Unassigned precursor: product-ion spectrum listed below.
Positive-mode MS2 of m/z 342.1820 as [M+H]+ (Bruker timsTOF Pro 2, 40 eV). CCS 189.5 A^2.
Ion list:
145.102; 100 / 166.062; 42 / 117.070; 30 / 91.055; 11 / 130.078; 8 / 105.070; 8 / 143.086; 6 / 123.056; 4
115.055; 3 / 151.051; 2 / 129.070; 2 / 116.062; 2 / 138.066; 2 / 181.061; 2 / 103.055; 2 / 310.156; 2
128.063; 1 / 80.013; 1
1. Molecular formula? C19H23N3O3
2. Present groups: amide; methoxy; benzene ring
3. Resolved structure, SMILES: COCCn1nc(C(=O)NC2CCCCc3ccccc32)ccc1=O
